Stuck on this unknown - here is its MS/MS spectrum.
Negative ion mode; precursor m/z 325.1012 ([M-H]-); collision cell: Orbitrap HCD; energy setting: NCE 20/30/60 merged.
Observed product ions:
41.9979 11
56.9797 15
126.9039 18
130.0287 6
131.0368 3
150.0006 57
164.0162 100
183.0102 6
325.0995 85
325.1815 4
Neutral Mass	326.1089
Precursor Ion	C18H17N2O2S-
Fragments	164.0162 C8H6NOS-; 150.0006 C7H4NOS-; 131.0368 C8H5NO-; 130.0287 C8H4NO-; 41.9979 CNO-
Formula	C18H18N2O2S
Name	2-{4-OXO-4H,5H-THIENO[3,2-C]PYRIDIN-5-YL}-N-[3-(PROPAN-2-YL)PHENYL]ACETAMIDE
Smiles	CC(C)c1cccc(NC(=O)Cn2ccc3sccc3c2=O)c1
